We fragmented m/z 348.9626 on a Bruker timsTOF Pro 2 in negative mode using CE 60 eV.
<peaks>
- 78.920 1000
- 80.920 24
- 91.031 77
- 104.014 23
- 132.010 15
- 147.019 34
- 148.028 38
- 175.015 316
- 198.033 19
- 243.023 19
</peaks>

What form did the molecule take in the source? [M-H]-. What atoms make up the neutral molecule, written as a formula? C14H8BrFN2O3. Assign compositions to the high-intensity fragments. 175.015 C8H3N2O3-; 148.028 C7H4N2O2-; 78.920 Br-. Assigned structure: O=C(Nc1ccc2oc(=O)[nH]c2c1)c1cc(F)cc(Br)c1.
